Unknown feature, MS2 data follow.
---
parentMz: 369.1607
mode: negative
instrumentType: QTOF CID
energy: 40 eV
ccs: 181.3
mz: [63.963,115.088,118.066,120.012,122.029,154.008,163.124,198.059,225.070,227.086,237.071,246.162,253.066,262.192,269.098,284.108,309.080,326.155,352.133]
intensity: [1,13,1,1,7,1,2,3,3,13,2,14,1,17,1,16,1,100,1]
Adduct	[M-H]-
Neutral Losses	CHNO (isocyanic acid) to 326.155
Formula	C16H26N4O4S
Smiles	C(C)CC(NC(N)=O)C(=O)NCc1cccc(S(=O)(=O)NC(C)C)c1
